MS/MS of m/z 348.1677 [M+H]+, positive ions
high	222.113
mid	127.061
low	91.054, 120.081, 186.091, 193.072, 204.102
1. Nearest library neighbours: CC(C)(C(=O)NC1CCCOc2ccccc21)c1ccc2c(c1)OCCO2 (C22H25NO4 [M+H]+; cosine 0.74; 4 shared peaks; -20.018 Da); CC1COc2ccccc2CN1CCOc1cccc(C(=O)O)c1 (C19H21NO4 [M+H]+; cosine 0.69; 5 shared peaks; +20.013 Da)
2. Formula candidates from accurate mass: C16H21N5O4 (+3.1 ppm), C14H23F2N5OS (+3.7 ppm), C16H29NO3S2 (+4.4 ppm), C11H27FN3O6P (-5.0 ppm); 24 CHNOPSFCl formulas within 5 ppm
3. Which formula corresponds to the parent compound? C16H21N5O4
4. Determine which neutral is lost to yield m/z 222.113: C4H6N4O
5. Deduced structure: NC(=O)c1ncn(C2OC(CNCc3ccccc3)C(O)C2O)c1N
6. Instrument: Orbitrap ID-X
7. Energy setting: NCE 15
